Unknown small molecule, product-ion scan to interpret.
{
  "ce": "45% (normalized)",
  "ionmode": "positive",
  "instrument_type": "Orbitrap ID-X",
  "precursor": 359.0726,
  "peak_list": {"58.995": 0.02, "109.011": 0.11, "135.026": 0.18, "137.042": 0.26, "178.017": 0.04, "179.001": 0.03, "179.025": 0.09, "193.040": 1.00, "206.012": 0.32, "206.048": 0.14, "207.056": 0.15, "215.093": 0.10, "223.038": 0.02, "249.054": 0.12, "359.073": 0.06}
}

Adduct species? [M+H]+
Mass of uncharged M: 358.0655
What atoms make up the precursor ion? C17H16ClN4OS+
Suggest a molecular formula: C17H15ClN4OS
Any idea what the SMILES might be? O=C(NCCSc1ccccc1)c1cc(-n2cnnc2)ccc1Cl
